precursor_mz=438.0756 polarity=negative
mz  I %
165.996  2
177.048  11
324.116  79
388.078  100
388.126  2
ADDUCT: [M-H]-
FORMULA: C19H19F2N3O3S2
FRAGMENTS: 388.078 C18H18N3O3S2-
SMILES: Cc1nn(CCNC(=O)c2ccccc2S(=O)(=O)C(F)F)c(C)c1-c1ccsc1
INSTRUMENT: Orbitrap ID-X
COLLISION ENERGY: NCE 20
